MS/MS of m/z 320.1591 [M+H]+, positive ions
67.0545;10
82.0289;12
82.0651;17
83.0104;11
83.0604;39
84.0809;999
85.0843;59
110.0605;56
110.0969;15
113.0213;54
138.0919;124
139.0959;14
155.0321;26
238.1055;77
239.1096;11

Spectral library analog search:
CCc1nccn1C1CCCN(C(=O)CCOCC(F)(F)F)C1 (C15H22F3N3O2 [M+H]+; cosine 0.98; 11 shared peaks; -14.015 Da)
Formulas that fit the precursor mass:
C11H21F4N3O3 (-0.3 ppm), C7H20F3N9S (+1.2 ppm), C12H25F3NO3P (-1.9 ppm), C14H20F3N3O2 (+3.3 ppm); 30 CHNOPSFCl formulas within 10 ppm
Predicted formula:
C14H20F3N3O2
Composition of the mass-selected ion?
C14H21F3N3O2+
functional_groups:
amide; piperidine; imidazole; trifluoromethyl
Please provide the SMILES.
Cc1nccn1C1CCCN(C(=O)CCOCC(F)(F)F)C1
Molecule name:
1-[3-(2-methyl-1H-imidazol-1-yl)piperidin-1-yl]-3-(2,2,2-trifluoroethoxy)propan-1-one
Instrument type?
Bruker timsTOF Pro 2
Energy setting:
40 eV
CCS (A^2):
164.5
